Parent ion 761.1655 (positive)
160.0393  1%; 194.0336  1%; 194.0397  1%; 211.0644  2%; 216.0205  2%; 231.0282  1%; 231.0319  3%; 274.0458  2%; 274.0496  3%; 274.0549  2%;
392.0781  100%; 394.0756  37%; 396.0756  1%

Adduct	[2M+Na]+
Formula	C19H16ClN3O3
Smiles	O=C(Cc1noc2ccccc12)NC1CCN(c2ccc(Cl)cc2)C1=O
Instrument	Bruker timsTOF Pro 2
Collision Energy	60 eV
Ccs	261.7
